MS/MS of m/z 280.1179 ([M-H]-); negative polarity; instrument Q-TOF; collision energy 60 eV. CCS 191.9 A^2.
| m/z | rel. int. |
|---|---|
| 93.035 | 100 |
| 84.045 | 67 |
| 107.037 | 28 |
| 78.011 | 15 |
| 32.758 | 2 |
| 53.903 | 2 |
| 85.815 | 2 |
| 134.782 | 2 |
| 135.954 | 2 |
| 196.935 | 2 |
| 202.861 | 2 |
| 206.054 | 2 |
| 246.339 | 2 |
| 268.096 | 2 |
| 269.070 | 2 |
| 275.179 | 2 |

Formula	C14H19NO5
Smiles	CCc1oc(C(=O)N2CCOCCC2C)cc1C(=O)O
